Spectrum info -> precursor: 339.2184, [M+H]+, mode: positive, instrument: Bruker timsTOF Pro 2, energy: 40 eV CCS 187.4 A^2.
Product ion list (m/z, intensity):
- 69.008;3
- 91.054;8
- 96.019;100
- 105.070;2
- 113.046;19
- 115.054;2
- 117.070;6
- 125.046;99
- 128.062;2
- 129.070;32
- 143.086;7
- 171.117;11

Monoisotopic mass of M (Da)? 338.2107
Interpret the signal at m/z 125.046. C4H5N4O+
What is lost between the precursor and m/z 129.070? C10H18N4O
Q: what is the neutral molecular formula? C20H26N4O
Any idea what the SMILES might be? CC(C)(C)n1cnc(C(=O)N2CC3(CCCC3)C2c2ccccc2)n1
Which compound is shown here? 2-(1-tert-butyl-1H-1,2,4-triazole-3-carbonyl)-1-phenyl-2-azaspiro[3.4]octane
